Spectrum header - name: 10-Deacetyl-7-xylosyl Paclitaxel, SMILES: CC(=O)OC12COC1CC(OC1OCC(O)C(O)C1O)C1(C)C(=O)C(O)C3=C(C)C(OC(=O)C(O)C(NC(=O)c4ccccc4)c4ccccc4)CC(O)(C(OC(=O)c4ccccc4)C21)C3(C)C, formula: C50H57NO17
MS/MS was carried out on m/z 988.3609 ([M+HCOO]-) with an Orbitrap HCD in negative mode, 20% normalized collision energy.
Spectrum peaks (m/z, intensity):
strong (>30%): 284.0917 [C16H14NO4-]
medium (5-30%): 121.0288 238.0862 [C15H12NO2-] 326.1023
weak (<5%): 266.0812 [C16H12NO3-]
